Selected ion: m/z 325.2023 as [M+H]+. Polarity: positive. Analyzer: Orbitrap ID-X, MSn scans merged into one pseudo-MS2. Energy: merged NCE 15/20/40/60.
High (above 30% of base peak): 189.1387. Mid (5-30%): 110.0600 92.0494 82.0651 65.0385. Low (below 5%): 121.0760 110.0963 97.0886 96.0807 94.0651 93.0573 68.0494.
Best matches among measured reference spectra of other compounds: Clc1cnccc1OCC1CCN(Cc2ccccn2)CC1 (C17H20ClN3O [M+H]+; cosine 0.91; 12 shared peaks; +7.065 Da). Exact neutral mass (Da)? 324.1950. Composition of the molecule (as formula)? C19H24N4O. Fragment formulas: 189.1387 C12H17N2+; 110.0600 C6H8NO+; 96.0807 C6H10N+; 92.0494 C6H6N+; 82.0651 C5H8N+; 65.0385 C5H5+. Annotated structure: c1ccc(CN2CCC(COc3ccc(C4CC4)nn3)CC2)nc1.
